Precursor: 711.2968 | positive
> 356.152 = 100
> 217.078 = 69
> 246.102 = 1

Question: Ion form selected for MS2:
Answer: [2M+H]+
Question: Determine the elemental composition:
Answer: C18H18FN5O2
Question: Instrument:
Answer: Bruker timsTOF Pro 2
Question: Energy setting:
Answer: 20/40/60 eV combined
Question: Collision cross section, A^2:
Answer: 261.4
